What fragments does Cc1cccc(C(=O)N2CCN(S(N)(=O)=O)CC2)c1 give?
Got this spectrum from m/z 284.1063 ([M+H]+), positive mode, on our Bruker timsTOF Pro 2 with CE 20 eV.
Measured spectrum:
mz:119.050 int:100
mz:205.134 int:27
mz:91.055 int:6
mz:284.107 int:5
CCS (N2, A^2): 163.8
